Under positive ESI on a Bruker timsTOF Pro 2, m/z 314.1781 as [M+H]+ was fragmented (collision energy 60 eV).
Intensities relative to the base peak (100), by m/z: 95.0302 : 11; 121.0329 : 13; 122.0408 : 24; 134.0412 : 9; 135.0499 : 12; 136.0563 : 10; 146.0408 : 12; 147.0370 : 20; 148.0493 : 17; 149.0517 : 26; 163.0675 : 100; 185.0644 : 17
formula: C17H20FN5
smiles: c1(C)nc(C)n(CC2CCCN(c3cccc(F)c3C#N)C2)n1
name: 2-{3-[(3,5-dimethyl-1H-1,2,4-triazol-1-yl)methyl]piperidin-1-yl}-6-fluorobenzonitrile
